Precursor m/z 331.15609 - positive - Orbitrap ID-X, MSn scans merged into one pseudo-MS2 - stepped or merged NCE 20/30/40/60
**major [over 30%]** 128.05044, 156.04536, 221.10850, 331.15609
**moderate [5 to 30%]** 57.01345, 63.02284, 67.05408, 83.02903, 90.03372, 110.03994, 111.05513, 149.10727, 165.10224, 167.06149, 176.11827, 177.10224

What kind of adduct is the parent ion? [M+H]+. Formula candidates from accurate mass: C14H23ClF4N2 (+0.7 ppm), C9H23FN6O4S (+0.8 ppm), C17H19FN4O2 (-1.2 ppm), C10H24F2N6S2 (+4.9 ppm); 28 CHNOPSFCl formulas within 5 ppm. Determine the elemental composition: C17H19FN4O2. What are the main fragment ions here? 221.10850 C12H14FN2O+, 177.10224 C10H13N2O+, 167.06149 C8H8FN2O+. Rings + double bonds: 10. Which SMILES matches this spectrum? c1(C)ccc(OCC2CCN(C(=O)c3cc(C)c(F)cn3)C2)nn1.
